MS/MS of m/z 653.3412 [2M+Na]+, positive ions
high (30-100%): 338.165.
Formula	C18H22FN3O
Instrument	Bruker timsTOF Pro 2
Collision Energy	40 eV
Ccs	246.9
